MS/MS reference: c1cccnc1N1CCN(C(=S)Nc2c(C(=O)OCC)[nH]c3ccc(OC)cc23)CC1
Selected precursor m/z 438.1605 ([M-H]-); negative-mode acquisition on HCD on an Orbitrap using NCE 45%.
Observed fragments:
57.9751 3
93.0452 10
162.1028 5
188.0040 9
203.0274 18
230.9860 2
260.0250 28
263.0927 2
272.0489 4
275.0486 18
345.1221 2
377.0943 100
392.1179 20
